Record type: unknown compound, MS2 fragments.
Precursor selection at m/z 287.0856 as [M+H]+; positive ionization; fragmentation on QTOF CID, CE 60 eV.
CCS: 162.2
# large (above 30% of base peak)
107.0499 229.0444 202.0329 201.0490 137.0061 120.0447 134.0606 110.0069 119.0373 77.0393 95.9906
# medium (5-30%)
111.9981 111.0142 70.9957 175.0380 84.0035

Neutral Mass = 286.0776
Precursor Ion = C15H15N2O2S+
Fragments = 229.0444 C12H9N2OS+; 107.0499 C7H7O+; 77.0393 C6H5+
Diagnostic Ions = 77.0393 = phenyl
Formula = C15H14N2O2S
Rdbe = 10
Groups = methoxy, benzene ring, thiazole
Name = 4-[2-(2-methoxyphenyl)-1,3-thiazol-4-yl]-3,5-dimethyl-1,2-oxazole
Smiles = COc1ccccc1-c1nc(-c2c(C)noc2C)cs1
